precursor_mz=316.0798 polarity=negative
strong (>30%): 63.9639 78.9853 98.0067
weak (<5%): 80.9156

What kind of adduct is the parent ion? [M-H]-
Elemental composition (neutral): C12H19N3O3S2
Assigned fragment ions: 98.0067 C4H4NS-, 78.9853 CH3O2S-, 63.9639 O2S-
Elucidated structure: CCC(NC(=O)N1CCS(=O)(=O)CC1)c1nc(C)cs1
Exam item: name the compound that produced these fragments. N-[1-(4-methyl-1,3-thiazol-2-yl)propyl]-1,1-dioxo-1lambda6-thiomorpholine-4-carboxamide
Which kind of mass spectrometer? Bruker timsTOF Pro 2
Collision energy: 60 eV
Collision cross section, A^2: 172.8
